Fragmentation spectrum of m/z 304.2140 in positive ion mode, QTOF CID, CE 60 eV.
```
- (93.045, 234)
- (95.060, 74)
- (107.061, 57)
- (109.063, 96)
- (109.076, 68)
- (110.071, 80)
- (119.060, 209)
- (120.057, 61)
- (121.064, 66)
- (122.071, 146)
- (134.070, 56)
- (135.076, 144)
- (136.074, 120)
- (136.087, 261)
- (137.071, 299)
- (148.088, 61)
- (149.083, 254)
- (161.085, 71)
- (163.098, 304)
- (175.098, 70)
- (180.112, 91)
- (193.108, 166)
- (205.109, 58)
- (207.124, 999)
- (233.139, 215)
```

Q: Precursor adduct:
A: [M+H]+
Q: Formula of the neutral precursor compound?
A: C16H25N5O
Q: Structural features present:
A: tertiary amine; piperazine; morpholine; pyrimidine
Q: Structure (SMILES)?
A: c1nc(N2CCOCC2)cc(N2CCN(CC3CC3)CC2)n1
